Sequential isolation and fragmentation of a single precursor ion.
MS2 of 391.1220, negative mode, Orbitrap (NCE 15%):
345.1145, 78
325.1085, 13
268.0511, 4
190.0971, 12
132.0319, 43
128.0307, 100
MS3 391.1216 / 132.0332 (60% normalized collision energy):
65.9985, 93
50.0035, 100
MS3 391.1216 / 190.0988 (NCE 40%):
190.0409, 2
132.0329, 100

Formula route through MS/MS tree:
C18H17F2N4O4-, minus C11H13F2N2O3 gives C7H4N2O-
C18H17F2N4O4-, minus C8H5F2NO3 gives C10H12N3O-
Question: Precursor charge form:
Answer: [M+HCOO]-
Question: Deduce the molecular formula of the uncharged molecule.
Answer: C17H16F2N4O2
Question: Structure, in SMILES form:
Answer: CN(C)Cc1noc2ccc(NC(=O)Nc3c(F)cccc3F)cc12
